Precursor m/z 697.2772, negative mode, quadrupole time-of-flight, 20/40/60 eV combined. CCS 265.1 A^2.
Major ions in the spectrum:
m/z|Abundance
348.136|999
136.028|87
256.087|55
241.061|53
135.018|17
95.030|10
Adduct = [2M-H]-
Formula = C20H19N3O3
Precursor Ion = C40H37N6O6-
Smiles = c1cc(C(C)NC(=O)c2ccc(O)nc2)ccc1OCc1cccnc1
